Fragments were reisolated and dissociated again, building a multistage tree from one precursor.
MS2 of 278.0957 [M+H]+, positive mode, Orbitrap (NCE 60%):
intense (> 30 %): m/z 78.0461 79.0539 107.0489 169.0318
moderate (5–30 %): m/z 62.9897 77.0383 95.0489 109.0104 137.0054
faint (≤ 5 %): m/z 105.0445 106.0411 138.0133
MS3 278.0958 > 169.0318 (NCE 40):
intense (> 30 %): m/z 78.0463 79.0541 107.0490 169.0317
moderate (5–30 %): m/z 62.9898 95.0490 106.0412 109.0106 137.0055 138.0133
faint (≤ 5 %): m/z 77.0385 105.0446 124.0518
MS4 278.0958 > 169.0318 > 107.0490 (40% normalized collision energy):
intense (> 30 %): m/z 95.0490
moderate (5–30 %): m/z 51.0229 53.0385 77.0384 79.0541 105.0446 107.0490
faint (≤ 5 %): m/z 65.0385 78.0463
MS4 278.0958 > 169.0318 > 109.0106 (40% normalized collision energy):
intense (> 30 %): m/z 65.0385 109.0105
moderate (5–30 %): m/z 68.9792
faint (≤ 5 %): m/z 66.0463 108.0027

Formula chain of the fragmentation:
C13H16N3O2S+ -(C5H7N3)-> C8H9O2S+ -(CH2OS)-> C7H7O+
C13H16N3O2S+ -(C5H7N3)-> C8H9O2S+ -(C2H4O2)-> C6H5S+
What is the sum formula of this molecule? C13H15N3O2S. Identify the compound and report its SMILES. CS(=O)(=O)c1ccccc1Cn1cc(C2CC2)nn1.
